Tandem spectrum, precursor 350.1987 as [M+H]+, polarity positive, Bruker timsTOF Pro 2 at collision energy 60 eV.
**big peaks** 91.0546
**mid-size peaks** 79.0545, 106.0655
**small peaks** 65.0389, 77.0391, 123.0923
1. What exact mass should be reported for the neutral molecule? 349.1903
2. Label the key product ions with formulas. 106.0655 C7H8N+, 91.0546 C7H7+, 79.0545 C6H7+, 77.0391 C6H5+
3. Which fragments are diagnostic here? 91.0546 = benzyl/tropylium; 77.0391 = phenyl
4. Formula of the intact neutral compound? C20H23N5O
5. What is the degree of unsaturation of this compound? 12
6. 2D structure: Cc1cccc(CNC(=O)NC(C)c2cnn(Cc3ccccc3)c2)n1
